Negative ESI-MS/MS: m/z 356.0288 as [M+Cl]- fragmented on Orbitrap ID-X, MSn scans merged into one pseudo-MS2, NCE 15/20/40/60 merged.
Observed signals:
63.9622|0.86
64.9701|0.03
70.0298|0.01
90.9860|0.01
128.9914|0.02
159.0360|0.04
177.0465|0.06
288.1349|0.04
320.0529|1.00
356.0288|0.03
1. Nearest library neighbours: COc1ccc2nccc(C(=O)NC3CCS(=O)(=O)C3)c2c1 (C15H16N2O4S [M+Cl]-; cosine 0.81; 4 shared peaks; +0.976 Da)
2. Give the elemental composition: C13H17ClFNO3S
3. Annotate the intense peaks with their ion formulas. 320.0529 C13H16ClFNO3S-, 177.0465 C6H11NO3S-, 159.0360 C6H9NO2S-, 64.9701 HO2S-, 63.9622 O2S-
4. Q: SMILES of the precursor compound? O=S(=O)(Cc1ccc(F)c(Cl)c1)NC1CCCOCC1
